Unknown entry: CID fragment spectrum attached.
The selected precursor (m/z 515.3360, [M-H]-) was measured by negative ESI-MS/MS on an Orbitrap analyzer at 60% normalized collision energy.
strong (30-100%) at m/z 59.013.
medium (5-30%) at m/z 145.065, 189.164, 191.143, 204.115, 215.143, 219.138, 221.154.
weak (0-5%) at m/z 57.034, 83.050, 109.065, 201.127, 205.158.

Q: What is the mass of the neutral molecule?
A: 516.3451
Q: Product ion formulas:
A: 221.154 C14H21O2-, 219.138 C14H19O2-, 204.115 C13H16O2-, 189.164 C14H21-, 59.013 C2H3O2-
Q: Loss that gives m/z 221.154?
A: C17H26O4
Q: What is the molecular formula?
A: C31H48O6
Q: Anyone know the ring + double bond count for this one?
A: 8
Q: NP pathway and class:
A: Terpenoids > Triterpenoids > Fusidane triterpenoids
Q: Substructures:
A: carboxylic acid; ester; alcohol; steroid-type tetracycle; prenyl
Q: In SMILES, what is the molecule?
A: CC(=O)OC1CC2(C)C(CC(O)C3C4(C)CCC(O)C(C)C4CCC32C)C1=C(CCC=C(C)C)C(=O)O
Q: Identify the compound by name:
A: fusidic acid
Q: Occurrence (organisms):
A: Escherichia coli
